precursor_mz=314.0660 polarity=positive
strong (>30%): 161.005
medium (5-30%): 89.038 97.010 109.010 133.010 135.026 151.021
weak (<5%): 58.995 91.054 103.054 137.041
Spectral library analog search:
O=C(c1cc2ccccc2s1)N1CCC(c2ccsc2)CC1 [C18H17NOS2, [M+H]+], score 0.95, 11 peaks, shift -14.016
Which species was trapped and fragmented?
[M+H]+
Neutral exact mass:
313.0595
Which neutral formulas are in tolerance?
C14H13F2NO3S (+1.0 ppm), C11H18Cl2FN3S (+1.5 ppm), C10H12FN7S2 (+2.4 ppm), C17H15NOS2 (-2.5 ppm), C8H16Cl2F3N3O2 (+5.0 ppm); 32 CHNOPSFCl formulas within 5 ppm
Empirical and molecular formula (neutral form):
C17H15NOS2
Exercise: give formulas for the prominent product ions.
161.005 C9H5OS+; 151.021 C8H7OS+; 133.010 C8H5S+
What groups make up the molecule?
amide; benzene ring; thiophene
Predicted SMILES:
O=C(NCC1(c2ccsc2)CC1)c1cc2ccccc2s1
Which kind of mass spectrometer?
Orbitrap ID-X
CE:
NCE 60
